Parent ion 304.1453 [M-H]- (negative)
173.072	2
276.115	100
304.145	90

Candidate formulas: C19H19N3O (-0.8 ppm), C11H23N5O3S (+1.4 ppm), C7H22F2N7O2P (-4.9 ppm), C11H23F4N3S (-7.6 ppm); 22 CHNOPSFCl formulas within 10 ppm. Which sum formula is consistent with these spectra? C19H19N3O. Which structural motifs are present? amide; benzene ring; imidazole. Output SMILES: Cc1nc2c(C(=O)NC3(c4ccccc4)CCC3)cccc2[nH]1. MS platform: Bruker timsTOF Pro 2. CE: 20 eV. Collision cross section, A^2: 177.3.
